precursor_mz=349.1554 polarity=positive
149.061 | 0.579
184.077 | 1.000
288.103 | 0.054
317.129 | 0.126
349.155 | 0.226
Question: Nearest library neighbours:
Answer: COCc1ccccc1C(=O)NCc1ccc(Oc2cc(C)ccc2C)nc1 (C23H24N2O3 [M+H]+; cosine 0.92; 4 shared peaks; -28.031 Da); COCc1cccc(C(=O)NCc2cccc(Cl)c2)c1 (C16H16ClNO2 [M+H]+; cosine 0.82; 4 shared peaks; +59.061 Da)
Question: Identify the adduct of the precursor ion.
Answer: [M+H]+
Question: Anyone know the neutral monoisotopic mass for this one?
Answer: 348.1474
Question: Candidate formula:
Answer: C21H20N2O3
Question: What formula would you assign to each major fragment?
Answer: 317.129 C20H17N2O2+, 184.077 C12H10NO+, 149.061 C9H9O2+
Question: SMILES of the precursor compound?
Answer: COCc1ccccc1C(=O)NCc1ccc(Oc2ccccc2)nc1
Question: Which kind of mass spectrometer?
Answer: Bruker timsTOF Pro 2
Question: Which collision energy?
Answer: 20 eV
Question: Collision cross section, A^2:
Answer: 187.8
